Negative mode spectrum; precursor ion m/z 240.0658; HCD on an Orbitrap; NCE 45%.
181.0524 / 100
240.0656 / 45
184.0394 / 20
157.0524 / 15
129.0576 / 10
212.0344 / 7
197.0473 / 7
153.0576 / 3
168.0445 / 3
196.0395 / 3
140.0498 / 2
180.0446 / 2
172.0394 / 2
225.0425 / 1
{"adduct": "[M-H]-", "neutral_mass": "241.0739", "candidate_formulas": "C9H11F4NO2 (+2.0 ppm), C14H11NO3 (-3.4 ppm), C7H16FN3OS2 (+5.0 ppm); 10 CHNOPSFCl formulas within 5 ppm", "formula": "C14H11NO3", "fragments": "197.0473 C12H7NO2-, 181.0524 C12H7NO-, 153.0576 C11H7N-", "class": "Organoheterocyclic compounds > Indoles and derivatives", "np_class": "Alkaloids / Tryptophan alkaloids / Carbazole alkaloids", "smiles": "COC(=O)c1cc(O)c2[nH]c3ccccc3c2c1", "name": "Clausine E"}
